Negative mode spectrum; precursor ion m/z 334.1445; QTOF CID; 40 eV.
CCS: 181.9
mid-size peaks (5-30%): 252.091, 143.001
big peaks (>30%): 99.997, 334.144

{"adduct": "[M-H]-", "candidate_formulas": "C13H25N3O5S (+0.8 ppm), C16H22ClN5O (+1.5 ppm), C15H22N5O2P (+2.0 ppm), C9H24F2N5O4P (-4.8 ppm); 43 CHNOPSFCl formulas within 10 ppm", "formula": "C16H22ClN5O", "precursor_ion": "C16H21ClN5O-", "fragments": "252.091 C12H15ClN3O-; 143.001 C5H4ClN2O-; 99.997 C4H3ClN-", "name": "4-chloro-N-{[(2R,3S)-1-methyl-2-(1-methyl-1H-pyrazol-5-yl)piperidin-3-yl]methyl}-1H-pyrrole-2-carboxamide", "smiles": "CN1CCCC(CNC(=O)c2cc(Cl)c[nH]2)C1c1ccnn1C"}
